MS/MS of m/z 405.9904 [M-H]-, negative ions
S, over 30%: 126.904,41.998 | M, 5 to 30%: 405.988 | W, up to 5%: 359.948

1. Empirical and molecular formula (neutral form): C12H14IN3O5
2. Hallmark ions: 126.904 = iodide, 41.998 = cyanate
3. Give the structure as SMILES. CCOC(=O)C(N1CCCC1=O)n1cc(I)c(=O)[nH]c1=O
4. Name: ethyl (5-iodo-2,4-dioxo-3,4-dihydro-1(2H)-pyrimidinyl)(2-oxo-1-pyrrolidinyl)acetate
5. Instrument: Orbitrap ID-X, MSn scans merged into one pseudo-MS2
6. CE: NCE 20/30/40/60 merged
